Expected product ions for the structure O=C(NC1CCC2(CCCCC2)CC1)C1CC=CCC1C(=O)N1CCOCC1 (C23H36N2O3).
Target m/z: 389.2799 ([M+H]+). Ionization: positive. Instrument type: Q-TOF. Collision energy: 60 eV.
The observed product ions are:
peak(67.055, 12.2)  peak(70.029, 32.5)  peak(77.039, 5.5)  peak(79.055, 23.6)  peak(81.070, 86.6)  peak(83.086, 8.3)  peak(93.070, 4.2)  peak(95.086, 84.5)  peak(107.050, 7.9)  peak(109.102, 20.9)  peak(114.056, 100.0)  peak(124.077, 13.1)  peak(152.071, 21.2)  peak(168.066, 18.2)  peak(194.117, 7.7)  peak(222.113, 26.8).
CCS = 205.7
